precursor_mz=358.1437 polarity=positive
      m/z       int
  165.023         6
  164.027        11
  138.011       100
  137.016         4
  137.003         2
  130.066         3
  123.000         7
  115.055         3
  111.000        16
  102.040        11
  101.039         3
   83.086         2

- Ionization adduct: [M+H]+
- Theoretical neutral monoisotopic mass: 357.1356
- Candidate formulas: C14H21FN5O3P (-0.5 ppm), C11H19F4N7S (+1.5 ppm), C18H20ClN5O (+2.2 ppm), C12H21F6NO4 (-3.0 ppm), C12H22ClF2N5O3 (-4.2 ppm); 72 CHNOPSFCl formulas within 10 ppm
- Identify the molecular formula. C18H20ClN5O
- IHD? 11
- Which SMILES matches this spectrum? Cc1c(-c2ccc(Cl)cc2)nnn1Cc1noc(C2CCCCC2)n1
- MS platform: Bruker timsTOF Pro 2
- Energy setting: 60 eV
- Collision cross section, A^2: 190.3
